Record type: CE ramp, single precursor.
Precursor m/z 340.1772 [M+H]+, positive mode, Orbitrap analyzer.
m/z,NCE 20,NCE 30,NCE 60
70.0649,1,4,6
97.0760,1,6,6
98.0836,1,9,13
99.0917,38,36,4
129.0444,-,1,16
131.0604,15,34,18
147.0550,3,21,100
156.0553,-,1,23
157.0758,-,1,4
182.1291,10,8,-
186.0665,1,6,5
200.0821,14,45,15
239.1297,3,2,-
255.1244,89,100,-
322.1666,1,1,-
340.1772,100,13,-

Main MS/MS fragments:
255.1244 C14H15N4O+, 200.0821 C11H10N3O+, 182.1291 C9H16N3O+, 156.0553 C9H6N3+, 131.0604 C8H7N2+, 129.0444 C8H5N2+, 99.0917 C5H11N2+, 98.0836 C5H10N2+
Which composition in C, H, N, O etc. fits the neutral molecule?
C18H21N5O2
Report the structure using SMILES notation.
C=CCNC(=O)CN1CCN(C(=O)c2nccc3cccnc23)CC1
What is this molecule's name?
2-[4-(1,7-naphthyridine-8-carbonyl)piperazin-1-yl]-N-(prop-2-en-1-yl)acetamide
